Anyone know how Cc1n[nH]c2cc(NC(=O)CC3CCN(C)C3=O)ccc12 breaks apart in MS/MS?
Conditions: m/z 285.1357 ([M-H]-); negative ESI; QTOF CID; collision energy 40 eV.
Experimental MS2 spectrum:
# Major
146.072, 118.067
# Moderate
226.096
# Minor
131.051, 226.104, 156.057
Collision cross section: 174.7
